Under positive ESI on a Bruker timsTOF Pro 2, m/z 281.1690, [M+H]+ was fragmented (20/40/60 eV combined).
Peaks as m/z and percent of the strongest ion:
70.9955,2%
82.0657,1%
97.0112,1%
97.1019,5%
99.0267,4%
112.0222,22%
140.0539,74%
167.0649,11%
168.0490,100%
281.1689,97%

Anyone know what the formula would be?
C15H24N2OS
Give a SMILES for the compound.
Cc1nc(CCCC(=O)NC2CCCC2(C)C)cs1
